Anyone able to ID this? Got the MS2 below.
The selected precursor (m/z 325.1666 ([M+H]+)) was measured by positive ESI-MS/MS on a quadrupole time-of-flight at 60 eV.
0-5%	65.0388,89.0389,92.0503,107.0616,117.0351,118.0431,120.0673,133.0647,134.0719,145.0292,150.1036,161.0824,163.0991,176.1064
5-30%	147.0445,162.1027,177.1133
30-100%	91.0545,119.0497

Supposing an [M+H]+ ion, M works out to 325.1666 - 1.0073 = 324.1593 Da.
Elemental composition C18H20N4O2 (+2.2 ppm, RDBE 11), picked from 34 formulas within 10 ppm.
Assign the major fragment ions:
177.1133 C9H13N4+, loss of C9H8O2
163.0991 C8H11N4+, loss of C10H10O2
162.1027 C9H12N3+, loss of C9H9NO2
147.0445 C9H7O2+, loss of C9H14N4
119.0497 C8H7O+, loss of C10H14N4O
91.0545 C7H7+, loss of C11H14N4O2; benzyl/tropylium
Record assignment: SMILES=CN(C)c1cc2c(nn1)CCN(C(=O)c1ccc3c(c1)COC3)C2; formula=C18H20N4O2
